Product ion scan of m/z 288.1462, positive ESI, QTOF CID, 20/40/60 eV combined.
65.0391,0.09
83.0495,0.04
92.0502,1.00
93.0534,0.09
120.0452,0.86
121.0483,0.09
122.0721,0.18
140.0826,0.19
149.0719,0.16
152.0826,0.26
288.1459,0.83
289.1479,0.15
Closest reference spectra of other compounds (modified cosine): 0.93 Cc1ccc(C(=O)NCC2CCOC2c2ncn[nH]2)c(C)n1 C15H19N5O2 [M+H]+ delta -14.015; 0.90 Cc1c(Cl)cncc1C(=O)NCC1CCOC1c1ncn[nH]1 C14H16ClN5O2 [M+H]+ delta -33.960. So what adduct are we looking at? [M+H]+. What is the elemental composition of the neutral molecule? C14H17N5O2. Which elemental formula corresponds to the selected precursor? C14H18N5O2+. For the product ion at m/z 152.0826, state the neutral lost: C7H8N2O. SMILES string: Cc1ncccc1C(=O)NCC1CCOC1c1ncn[nH]1.
